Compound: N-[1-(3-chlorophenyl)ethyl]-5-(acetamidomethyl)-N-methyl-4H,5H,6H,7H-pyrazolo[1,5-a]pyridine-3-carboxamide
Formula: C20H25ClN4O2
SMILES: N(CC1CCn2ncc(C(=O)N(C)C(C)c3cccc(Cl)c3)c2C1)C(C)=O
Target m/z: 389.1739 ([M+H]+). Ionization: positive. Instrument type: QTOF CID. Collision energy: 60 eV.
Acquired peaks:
[77.0391,9]
[103.0549,48]
[106.0661,7]
[131.0607,5]
[133.0764,10]
[135.0925,10]
[139.0319,36]
[145.0771,17]
[147.0562,3]
[161.0717,100]
[173.0719,10]
[174.0671,7]
[174.1031,6]
[178.0987,5]
[202.0983,93]
[220.1085,11]
Ion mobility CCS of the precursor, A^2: 193.6
